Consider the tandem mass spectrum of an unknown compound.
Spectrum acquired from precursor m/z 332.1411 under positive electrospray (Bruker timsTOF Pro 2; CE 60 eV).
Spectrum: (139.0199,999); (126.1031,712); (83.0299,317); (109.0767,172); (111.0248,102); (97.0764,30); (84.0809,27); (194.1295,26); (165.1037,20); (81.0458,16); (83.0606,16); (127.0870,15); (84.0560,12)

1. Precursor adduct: [M+H]+
2. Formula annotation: C17H18FN3O3
3. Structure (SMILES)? O=C(c1c(O)cccc1F)N1CCCC(c2noc(C3CC3)n2)C1
4. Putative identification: 2-[3-(5-cyclopropyl-1,2,4-oxadiazol-3-yl)piperidine-1-carbonyl]-3-fluorophenol
